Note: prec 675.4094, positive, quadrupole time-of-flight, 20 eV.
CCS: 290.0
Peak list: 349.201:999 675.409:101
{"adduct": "[2M+Na]+", "formula": "C19H26N4O"}
